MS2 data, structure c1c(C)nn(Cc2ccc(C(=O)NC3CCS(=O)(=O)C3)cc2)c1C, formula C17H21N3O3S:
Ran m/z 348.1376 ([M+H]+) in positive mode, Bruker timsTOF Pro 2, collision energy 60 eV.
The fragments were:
less abundant: 77.0390 79.0547 90.0469 91.0545 104.0626 107.0496 118.0420 128.0623 224.0746 | abundant: 105.0704 106.0656 132.0815
CCS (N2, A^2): 188.3
